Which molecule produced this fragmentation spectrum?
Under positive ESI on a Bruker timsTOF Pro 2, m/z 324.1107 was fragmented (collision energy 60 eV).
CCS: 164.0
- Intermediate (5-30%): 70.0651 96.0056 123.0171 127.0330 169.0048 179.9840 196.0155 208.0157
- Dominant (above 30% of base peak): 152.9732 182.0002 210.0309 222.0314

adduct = [M+H]+
neutral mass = 323.1028
formula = C11H16F3N5OS
groups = amide, tertiary amine, aniline nitrogen, trifluoromethyl
smiles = CNC(=O)CN1CCCN(c2nnc(C(F)(F)F)s2)CC1
